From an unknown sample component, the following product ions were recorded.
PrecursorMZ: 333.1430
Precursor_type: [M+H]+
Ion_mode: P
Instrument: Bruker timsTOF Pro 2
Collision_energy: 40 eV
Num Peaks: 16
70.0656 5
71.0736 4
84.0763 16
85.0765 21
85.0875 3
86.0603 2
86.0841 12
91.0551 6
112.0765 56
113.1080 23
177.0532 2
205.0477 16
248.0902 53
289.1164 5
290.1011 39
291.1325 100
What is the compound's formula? C15H19F3N2O3
Write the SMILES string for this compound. c1(OCCN2CCN(C(C)=O)CC2)ccc(OC(F)(F)F)cc1
